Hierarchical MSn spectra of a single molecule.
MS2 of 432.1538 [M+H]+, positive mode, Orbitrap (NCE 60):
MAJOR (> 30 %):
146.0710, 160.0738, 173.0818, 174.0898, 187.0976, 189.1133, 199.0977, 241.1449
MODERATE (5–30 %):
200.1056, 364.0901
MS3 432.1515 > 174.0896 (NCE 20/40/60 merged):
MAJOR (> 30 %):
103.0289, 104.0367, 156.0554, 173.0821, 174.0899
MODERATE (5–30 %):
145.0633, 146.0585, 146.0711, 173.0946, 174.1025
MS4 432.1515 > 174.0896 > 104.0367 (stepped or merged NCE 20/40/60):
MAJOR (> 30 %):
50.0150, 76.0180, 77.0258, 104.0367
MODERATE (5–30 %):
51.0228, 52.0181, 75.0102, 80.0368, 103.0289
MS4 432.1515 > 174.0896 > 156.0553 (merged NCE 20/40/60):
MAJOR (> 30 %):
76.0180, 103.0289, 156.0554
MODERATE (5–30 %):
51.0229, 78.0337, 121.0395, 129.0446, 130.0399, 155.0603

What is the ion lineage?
C20H26N5O2S2+ -(C11H16NO2S2)-> C9H10N4+ -(C3H6N2)-> C6H4N2+
C20H26N5O2S2+ -(C11H16NO2S2)-> C9H10N4+ -(H4N)-> C9H6N3+
{"formula": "C20H25N5O2S2", "class": "Organoheterocyclic compounds > Pyridines and derivatives", "name": "(Chimeric precursor selection)", "smiles": "c1cnc2c(c1)NC1(CCCN(S(=O)(=O)c3cccs3)C1)C(NC1CCCC1)=N2"}
